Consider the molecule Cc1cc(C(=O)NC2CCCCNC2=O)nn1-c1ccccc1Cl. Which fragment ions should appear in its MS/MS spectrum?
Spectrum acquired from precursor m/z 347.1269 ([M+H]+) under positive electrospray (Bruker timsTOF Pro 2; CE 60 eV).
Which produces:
84.082 ... 237 = C5H10N+; 128.050 ... 74; 129.058 ... 150; 150.011 ... 178; 152.027 ... 76; 155.061 ... 1000 = C10H7N2+; 156.069 ... 535 = C10H8N2+; 164.027 ... 98; 176.015 ... 168; 184.064 ... 90; 218.048 ... 84 = C11H9ClN3+; 219.033 ... 808 = C11H8ClN2O+
